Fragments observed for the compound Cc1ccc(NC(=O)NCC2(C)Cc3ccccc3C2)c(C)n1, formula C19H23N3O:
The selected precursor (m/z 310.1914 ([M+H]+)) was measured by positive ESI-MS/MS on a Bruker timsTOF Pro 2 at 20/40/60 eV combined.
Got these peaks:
high (> 30 %)	149.071, 310.192
mid (5–30 %)	123.092, 121.077
low (≤ 5 %)	80.050, 96.081
